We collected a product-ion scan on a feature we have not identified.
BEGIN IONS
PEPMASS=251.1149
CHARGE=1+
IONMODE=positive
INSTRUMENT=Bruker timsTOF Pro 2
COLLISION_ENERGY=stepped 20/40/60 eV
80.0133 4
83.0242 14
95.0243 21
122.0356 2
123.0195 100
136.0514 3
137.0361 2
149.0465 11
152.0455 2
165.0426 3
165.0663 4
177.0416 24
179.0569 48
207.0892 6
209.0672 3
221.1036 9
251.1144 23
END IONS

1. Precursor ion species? [M+H]+
2. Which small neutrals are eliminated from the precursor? CH2O (formaldehyde) to 221.1036
3. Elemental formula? C11H14N4O3
4. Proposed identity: 6-[3-(methoxymethyl)-1,2,4-oxadiazol-5-yl]-2-propyl-2,3-dihydropyridazin-3-one
5. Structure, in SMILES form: CCCn1nc(-c2nc(COC)no2)ccc1=O
